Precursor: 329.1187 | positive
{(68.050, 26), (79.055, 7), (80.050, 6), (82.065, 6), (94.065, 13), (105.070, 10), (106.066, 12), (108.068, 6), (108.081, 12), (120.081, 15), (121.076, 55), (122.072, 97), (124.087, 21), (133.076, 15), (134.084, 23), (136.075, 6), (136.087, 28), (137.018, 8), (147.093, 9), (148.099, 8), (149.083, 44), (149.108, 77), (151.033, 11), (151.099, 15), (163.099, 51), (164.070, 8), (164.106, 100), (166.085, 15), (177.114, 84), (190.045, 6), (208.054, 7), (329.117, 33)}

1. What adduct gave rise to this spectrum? [M+H]+
2. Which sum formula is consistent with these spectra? C15H16N6OS
3. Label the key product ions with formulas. 177.114 C9H13N4+, 163.099 C8H11N4+, 149.083 C7H9N4+, 136.087 C7H10N3+, 134.084 C8H10N2+, 122.072 C6H8N3+, 121.076 C7H9N2+, 68.050 C4H6N+
4. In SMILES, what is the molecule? C1c2nnc(C3CC3)n2CCN1CC(=O)Nc1sccc1C#N
5. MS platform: Bruker timsTOF Pro 2
6. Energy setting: 40 eV
7. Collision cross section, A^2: 170.1
